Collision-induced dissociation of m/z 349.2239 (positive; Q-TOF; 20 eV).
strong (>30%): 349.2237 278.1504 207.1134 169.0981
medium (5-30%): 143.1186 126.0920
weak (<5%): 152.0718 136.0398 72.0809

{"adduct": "[M+H]+", "formula": "C18H28N4O3", "smiles": "NC(=O)CC1CCN(C(=O)NCC(c2ccco2)N2CCCC2)CC1", "name": "4-(carbamoylmethyl)-N-[2-(furan-2-yl)-2-(pyrrolidin-1-yl)ethyl]piperidine-1-carboxamide"}
